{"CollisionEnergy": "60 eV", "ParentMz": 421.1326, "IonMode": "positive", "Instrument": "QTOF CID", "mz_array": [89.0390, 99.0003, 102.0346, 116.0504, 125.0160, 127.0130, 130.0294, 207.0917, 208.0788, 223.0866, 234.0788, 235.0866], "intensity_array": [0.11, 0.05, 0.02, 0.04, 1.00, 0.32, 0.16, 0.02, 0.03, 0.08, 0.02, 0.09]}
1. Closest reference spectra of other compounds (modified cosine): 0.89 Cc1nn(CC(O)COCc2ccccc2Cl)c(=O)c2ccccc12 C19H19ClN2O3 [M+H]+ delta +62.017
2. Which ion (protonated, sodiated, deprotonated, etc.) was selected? [M+H]+
3. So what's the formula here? C24H21ClN2O3
4. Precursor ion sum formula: C24H22ClN2O3+
5. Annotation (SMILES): C(OCc1ccccc1Cl)C(O)Cn1nc(-c2ccccc2)c2ccccc2c1=O
